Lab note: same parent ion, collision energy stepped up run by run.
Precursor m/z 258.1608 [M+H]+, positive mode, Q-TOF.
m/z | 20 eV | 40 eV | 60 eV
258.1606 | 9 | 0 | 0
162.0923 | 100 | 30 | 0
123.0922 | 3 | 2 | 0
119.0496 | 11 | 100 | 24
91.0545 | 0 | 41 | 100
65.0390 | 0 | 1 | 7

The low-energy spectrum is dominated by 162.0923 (C10H12NO+), the high-energy spectrum by 91.0545 (C7H7+).
{"fragments": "162.0923 C10H12NO+; 119.0496 C8H7O+; 91.0545 C7H7+", "formula": "C15H19N3O", "smiles": "Cc1ccc(C(=O)NCCn2nc(C)cc2C)cc1"}
